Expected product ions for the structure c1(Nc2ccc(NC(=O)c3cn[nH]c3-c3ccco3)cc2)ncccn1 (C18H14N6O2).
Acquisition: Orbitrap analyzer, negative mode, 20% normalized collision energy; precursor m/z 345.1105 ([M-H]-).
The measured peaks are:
peak	m/z	norm. int.	annotation
1	133.040	24	C7H5N2O-
2	211.062	3	C11H7N4O-
3	345.110	100	C18H13N6O2-
